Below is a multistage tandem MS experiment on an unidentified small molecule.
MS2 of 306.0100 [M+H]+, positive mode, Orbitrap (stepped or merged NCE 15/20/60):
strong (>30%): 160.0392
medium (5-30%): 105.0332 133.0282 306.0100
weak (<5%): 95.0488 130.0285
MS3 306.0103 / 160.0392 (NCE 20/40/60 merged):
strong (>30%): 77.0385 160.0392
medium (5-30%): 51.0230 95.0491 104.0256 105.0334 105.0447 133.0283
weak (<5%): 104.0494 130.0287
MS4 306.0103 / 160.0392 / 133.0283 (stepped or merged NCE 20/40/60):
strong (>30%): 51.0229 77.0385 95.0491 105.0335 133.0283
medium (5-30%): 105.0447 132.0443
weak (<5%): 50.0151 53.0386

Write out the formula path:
C13H9ClN3O2S+, minus C4H3ClN2S gives C9H6NO2+, minus CHN gives C8H5O2+
1. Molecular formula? C13H8ClN3O2S
2. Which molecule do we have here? 2-{[(6-chloro-3-pyridazinyl)sulfanyl]methyl}-1H-isoindole-1,3(2H)-dione
3. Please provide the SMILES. O=C1c2ccccc2C(=O)N1CSc1ccc(Cl)nn1
